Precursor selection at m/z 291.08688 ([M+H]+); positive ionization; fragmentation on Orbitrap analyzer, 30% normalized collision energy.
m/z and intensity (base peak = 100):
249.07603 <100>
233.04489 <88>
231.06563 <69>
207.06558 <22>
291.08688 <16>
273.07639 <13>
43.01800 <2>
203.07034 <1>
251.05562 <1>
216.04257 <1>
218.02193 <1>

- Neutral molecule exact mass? 290.0790
- Molecular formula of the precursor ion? C15H15O6+
- Fragment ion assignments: 273.07639 C15H13O5+; 249.07603 C13H13O5+; 233.04489 C12H9O5+; 231.06563 C13H11O4+; 207.06558 C11H11O4+
- Candidate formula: C15H14O6
- npclassifier: Polyketides; Naphthalenes; Naphthalenes and derivatives
- Proposed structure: COc1cc(O)cc2cc3c(c(O)c12)C(=O)CC(C)(O)O3
- What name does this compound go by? O8-Demethylfonsecin B
- Which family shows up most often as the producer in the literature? Trichocomaceae
